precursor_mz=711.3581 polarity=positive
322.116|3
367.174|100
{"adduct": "[2M+Na]+", "formula": "C18H24N4O3", "fragments": "367.174 C18H24N4NaO3+", "smiles": "CN(C)C(=O)NC1CCCN(C(=O)CC2C(=O)Nc3ccccc32)C1", "instrument": "Bruker timsTOF Pro 2", "collision_energy": "40 eV", "ccs": "244.4"}
